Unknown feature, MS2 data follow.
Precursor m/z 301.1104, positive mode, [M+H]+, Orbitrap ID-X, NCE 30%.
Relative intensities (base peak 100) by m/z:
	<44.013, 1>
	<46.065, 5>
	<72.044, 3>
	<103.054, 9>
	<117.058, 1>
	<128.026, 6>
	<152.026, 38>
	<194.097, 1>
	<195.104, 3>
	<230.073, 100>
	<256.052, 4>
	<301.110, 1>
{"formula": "C17H17ClN2O", "smiles": "CCN=C1Nc2ccc(Cl)cc2C(C)(c2ccccc2)O1"}
